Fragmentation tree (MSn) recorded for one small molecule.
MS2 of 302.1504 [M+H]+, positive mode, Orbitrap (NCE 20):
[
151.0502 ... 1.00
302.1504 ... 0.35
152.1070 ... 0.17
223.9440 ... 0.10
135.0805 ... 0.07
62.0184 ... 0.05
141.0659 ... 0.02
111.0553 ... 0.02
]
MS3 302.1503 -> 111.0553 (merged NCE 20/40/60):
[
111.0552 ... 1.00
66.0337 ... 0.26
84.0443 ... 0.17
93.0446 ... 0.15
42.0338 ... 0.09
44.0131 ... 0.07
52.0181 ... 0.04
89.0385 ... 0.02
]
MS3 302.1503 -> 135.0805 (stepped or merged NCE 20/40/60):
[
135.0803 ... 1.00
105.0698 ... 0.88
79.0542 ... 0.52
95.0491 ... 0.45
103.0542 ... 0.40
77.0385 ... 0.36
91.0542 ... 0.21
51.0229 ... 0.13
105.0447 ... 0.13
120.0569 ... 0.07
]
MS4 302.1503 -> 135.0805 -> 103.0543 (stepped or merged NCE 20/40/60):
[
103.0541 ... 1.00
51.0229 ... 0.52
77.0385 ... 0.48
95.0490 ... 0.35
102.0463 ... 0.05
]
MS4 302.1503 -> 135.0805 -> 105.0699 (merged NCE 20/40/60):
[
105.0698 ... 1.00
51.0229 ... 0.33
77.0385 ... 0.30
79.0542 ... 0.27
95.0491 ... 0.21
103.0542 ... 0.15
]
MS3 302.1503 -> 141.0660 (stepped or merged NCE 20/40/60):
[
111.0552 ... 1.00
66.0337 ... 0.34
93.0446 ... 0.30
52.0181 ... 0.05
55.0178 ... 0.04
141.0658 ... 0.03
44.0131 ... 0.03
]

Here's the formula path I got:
C16H20N3O3+ -(C11H13NO2)-> C5H7N2O+
C16H20N3O3+ -(C7H9N3O2)-> C9H11O+ -(CH4O)-> C8H7+
C16H20N3O3+ -(C7H9N3O2)-> C9H11O+ -(CH2O)-> C8H9+
- What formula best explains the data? C16H19N3O3
- Deduced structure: COc1ccccc1CCNC(=O)Cn1cnc(C)cc1=O
